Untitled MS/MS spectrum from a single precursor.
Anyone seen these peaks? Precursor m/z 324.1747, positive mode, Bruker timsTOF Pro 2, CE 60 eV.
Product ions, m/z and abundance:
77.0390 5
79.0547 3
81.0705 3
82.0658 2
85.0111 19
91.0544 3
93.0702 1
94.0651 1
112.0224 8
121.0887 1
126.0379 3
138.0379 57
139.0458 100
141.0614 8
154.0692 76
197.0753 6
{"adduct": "[M+H]+", "formula": "C16H25N3O2S", "smiles": "CC(C)c1nc(CCNC(=O)N2CCC3(CCO3)CC2)cs1"}
